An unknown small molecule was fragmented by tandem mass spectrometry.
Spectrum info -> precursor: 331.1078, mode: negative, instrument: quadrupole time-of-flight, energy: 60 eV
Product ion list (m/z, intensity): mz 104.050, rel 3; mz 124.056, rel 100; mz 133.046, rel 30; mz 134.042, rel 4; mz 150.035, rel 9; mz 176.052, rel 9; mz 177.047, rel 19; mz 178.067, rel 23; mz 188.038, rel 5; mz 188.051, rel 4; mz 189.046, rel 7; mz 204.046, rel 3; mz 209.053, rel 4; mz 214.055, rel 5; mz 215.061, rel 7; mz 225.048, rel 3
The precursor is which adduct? [M-H]-. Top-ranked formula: C15H16F4N2O2. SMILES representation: Cc1c(F)cc(C(=O)NCC(F)(F)F)cc1NC(=O)C1CCC1.
